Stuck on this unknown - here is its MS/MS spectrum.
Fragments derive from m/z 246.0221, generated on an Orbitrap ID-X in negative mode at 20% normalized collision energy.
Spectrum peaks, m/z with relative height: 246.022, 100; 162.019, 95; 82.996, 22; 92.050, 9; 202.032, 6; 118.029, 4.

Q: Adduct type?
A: [M-H]-
Q: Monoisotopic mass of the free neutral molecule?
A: 247.0303
Q: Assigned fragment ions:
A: 202.032 C11H8NOS-; 162.019 C8H4NO3-; 118.029 C7H4NO-; 92.050 C6H6N-; 82.996 C4H3S-
Q: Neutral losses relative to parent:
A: CO2 (carbon dioxide) to 202.032
Q: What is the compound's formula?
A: C12H9NO3S
Q: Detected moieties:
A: carboxylic acid; amide; benzene ring; thiophene
Q: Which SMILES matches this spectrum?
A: O=C(O)c1ccc(NC(=O)c2cccs2)cc1
